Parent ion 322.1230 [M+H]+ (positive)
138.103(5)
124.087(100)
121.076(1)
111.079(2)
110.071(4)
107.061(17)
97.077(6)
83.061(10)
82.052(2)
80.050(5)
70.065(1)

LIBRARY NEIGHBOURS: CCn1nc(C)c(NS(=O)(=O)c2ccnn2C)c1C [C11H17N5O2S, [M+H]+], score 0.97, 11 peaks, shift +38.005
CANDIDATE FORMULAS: C15H17ClFN5 (+0.2 ppm), C15H19N3O3S (+3.1 ppm), C17H17F2NO3 (-6.0 ppm); 52 CHNOPSFCl formulas within 10 ppm
FORMULA: C15H19N3O3S
FRAGMENTS: 138.103 C7H12N3+; 124.087 C6H10N3+; 110.071 C5H8N3+; 107.061 C6H7N2+; 97.077 C5H9N2+; 80.050 C5H6N+
SMILES: CCn1nc(C)c(NS(=O)(=O)c2ccc3c(c2)CCO3)c1C
NAME: N-(1-ethyl-3,5-dimethyl-1H-pyrazol-4-yl)-2,3-dihydro-1-benzofuran-5-sulfonamide
INSTRUMENT: Bruker timsTOF Pro 2
COLLISION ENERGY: 60 eV
CCS: 176.4
